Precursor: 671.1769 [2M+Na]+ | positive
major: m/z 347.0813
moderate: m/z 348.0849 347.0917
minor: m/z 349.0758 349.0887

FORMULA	C18H16N2O2S
INSTRUMENT	Bruker timsTOF Pro 2
COLLISION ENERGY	20/40/60 eV combined
CCS	265.0
